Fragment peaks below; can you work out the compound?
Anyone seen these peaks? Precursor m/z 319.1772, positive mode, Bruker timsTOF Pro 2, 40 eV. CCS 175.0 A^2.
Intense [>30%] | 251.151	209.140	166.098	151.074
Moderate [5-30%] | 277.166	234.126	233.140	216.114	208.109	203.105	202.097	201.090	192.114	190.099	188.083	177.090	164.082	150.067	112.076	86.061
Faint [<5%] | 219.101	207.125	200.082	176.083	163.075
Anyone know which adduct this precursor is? [M+H]+
Anyone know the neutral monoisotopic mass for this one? 318.1692
Determine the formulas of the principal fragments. 251.151 C12H19N4O2+, 209.140 C10H17N4O+, 166.098 C8H12N3O+
Which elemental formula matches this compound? C16H22N4O3
In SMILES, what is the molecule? O=C(C)N1CCN(c2nc(OC)ccc2NC(=O)C2CC2)CC1
